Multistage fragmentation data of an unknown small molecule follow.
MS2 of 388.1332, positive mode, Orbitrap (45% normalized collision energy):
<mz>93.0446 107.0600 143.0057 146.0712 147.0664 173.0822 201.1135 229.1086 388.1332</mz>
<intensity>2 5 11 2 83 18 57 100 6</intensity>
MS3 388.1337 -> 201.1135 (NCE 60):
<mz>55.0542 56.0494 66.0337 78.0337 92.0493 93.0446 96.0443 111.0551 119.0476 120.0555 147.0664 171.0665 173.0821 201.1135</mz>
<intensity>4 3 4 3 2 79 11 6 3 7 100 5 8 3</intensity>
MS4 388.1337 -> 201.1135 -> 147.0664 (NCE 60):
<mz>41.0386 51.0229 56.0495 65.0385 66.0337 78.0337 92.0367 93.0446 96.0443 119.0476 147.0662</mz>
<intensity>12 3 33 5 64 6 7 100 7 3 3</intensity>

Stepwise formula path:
C19H20ClFN5O+ -(C8H7ClFNO)-> C11H13N4+ -(C4H6)-> C7H7N4+
ADDUCT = [M+H]+
FORMULA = C19H19ClFN5O
NAME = N-[(3-CHLORO-4-FLUOROPHENYL)METHYL]-1-{[1,2,4]TRIAZOLO[4,3-A]PYRIDIN-3-YL}PIPERIDINE-4-CARBOXAMIDE
SMILES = O=C(NCc1ccc(F)c(Cl)c1)C1CCN(c2nnc3ccccn23)CC1
